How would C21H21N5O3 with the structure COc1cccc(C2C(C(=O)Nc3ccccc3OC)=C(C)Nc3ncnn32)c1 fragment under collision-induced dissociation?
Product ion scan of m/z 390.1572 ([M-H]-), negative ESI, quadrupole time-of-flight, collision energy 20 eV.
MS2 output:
133.052(5.8%) <C6H5N4->
241.109(100.0%) <C13H13N4O->
268.097(41.8%)
282.100(7.0%) <C14H12N5O2->
390.158(95.1%) <C21H20N5O3->
Ion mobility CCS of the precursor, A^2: 193.5
